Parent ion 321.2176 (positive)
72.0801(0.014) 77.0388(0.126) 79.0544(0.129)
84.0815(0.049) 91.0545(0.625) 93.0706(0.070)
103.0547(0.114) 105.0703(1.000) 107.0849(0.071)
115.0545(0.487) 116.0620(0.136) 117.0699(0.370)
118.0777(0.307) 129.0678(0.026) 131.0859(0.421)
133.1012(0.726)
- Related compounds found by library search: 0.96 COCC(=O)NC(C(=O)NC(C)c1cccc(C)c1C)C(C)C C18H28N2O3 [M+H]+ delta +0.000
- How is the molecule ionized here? [M+H]+
- Neutral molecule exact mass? 320.2100
- Possible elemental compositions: C18H28N2O3 (+1.0 ppm), C13H29ClN6O (+3.7 ppm), C11H25FN8O2 (+5.9 ppm), C14H24N8O (+9.4 ppm); 15 CHNOPSFCl formulas within 10 ppm
- Formula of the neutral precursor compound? C18H28N2O3
- Give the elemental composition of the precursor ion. C18H29N2O3+
- Fragment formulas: 133.1012 C10H13+; 131.0859 C10H11+; 118.0777 C9H10+; 117.0699 C9H9+; 116.0620 C9H8+; 115.0545 C9H7+; 105.0703 C8H9+; 91.0545 C7H7+
- Substructure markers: 91.0545 = benzyl/tropylium, 77.0388 = phenyl
- Groups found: amide; methoxy; benzene ring
- Which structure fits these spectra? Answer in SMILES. COCC(=O)NC(C(=O)NC(C)c1cc(C)ccc1C)C(C)C
- Instrument: Bruker timsTOF Pro 2
- Energy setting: 60 eV
- Collision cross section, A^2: 182.1
